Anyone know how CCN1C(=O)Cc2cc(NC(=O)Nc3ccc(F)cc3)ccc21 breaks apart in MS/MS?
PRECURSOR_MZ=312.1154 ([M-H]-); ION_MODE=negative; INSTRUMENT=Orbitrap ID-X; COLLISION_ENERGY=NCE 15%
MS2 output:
s (above 30% of base peak): 175.0878 [C10H11N2O-] 201.0671 [C11H9N2O2-] | m (5-30%): 110.0412 [C6H5FN-] 312.1159 [C17H15FN3O2-]
